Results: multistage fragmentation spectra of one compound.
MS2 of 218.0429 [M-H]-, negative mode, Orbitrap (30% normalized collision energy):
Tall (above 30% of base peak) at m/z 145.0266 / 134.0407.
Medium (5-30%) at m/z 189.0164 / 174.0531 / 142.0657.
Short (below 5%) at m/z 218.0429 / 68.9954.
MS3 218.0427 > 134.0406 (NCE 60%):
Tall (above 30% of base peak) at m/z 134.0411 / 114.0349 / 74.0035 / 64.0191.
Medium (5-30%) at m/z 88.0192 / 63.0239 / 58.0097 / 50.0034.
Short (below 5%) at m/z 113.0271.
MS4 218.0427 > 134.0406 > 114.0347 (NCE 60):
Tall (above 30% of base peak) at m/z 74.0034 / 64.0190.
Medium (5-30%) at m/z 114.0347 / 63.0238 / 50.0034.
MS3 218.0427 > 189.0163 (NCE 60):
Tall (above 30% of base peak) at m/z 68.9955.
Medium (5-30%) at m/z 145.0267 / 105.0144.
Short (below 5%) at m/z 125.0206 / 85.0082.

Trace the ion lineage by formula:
C9H7F3NO2- -(CH2F2O2)-> C8H5FN- -(FH)-> C8H4N-
C9H7F3NO2- -(CH3N)-> C8H4F3O2-
FORMULA: C9H8F3NO2
SMILES: O=C(O)CNc1ccccc1C(F)(F)F
